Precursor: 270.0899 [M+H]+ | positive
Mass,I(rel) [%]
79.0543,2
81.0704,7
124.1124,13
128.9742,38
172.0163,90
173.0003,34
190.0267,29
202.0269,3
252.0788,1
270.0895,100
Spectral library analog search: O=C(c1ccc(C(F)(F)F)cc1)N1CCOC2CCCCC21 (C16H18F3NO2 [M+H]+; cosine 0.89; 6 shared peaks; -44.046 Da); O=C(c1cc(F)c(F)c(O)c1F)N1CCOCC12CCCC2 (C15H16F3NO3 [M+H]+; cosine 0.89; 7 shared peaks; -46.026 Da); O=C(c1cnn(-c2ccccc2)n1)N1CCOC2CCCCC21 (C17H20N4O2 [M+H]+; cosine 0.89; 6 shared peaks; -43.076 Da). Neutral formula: C13H16ClNO3. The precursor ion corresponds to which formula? C13H17ClNO3+. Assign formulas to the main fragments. 190.0267 C7H9ClNO3+; 173.0003 C7H6ClO3+; 172.0163 C7H7ClNO2+; 128.9742 C5H2ClO2+; 124.1124 C8H14N+. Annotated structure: O=C(c1ccc(Cl)o1)N1CCOC2CCCCC21. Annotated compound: 4-(5-chlorofuran-2-carbonyl)-octahydro-2H-1,4-benzoxazine. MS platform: Bruker timsTOF Pro 2. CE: 20 eV. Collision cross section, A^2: 158.0.
